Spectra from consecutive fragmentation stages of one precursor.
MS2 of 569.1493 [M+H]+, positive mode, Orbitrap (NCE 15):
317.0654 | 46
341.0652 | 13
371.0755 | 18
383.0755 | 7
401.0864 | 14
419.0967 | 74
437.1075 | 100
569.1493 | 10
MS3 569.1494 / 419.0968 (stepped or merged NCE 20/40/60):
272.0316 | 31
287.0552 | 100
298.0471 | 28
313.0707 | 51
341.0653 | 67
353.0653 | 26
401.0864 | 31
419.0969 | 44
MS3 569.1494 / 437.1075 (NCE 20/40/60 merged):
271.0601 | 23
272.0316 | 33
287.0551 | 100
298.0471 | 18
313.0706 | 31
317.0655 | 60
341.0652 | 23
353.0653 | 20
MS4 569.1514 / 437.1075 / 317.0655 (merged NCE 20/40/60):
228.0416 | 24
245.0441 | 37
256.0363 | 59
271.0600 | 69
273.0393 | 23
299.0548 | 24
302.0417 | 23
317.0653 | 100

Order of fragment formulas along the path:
C25H29O15+, minus C5H10O5 gives C20H19O10+
C25H29O15+, minus C5H8O4 gives C20H21O11+, minus C4H8O4 gives C16H13O7+
What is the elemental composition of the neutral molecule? C25H28O15. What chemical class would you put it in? Benzopyrans. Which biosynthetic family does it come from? Shikimates and Phenylpropanoids; Xanthones. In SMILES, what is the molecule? C1(OC2OCC(O)(CO)C2O)C(c2c(O)cc3oc4cc(O)c(OC)cc4c(=O)c3c2O)OC(CO)C(O)C1O. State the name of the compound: Polygalaxanthone XI. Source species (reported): Polygala tenuifolia.
